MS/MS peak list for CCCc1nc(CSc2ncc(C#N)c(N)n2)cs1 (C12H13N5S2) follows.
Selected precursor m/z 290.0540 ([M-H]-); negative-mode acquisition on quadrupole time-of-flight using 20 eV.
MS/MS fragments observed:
#mass/charge|Abundance|Ion
92.025|2|C4H2N3-
119.036|3|C5H3N4-
150.001|7|C5H2N4S-
151.008|37|C5H3N4S-
182.048|2|
204.035|8|
214.019|3|
256.066|78|
290.054|100|C12H12N5S2-
Ion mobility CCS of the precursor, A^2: 171.2
